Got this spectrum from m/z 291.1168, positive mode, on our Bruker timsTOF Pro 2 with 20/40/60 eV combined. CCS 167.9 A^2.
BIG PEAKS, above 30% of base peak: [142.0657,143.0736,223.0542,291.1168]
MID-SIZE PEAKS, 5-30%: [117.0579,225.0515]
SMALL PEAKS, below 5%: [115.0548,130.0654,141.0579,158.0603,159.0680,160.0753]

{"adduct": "[M+H]+", "precursor_ion": "C15H19N2O2S+", "formula": "C15H18N2O2S", "smiles": "Cc1ccc(S(=O)(=O)NC(C)C2CC2)c2cccnc12"}
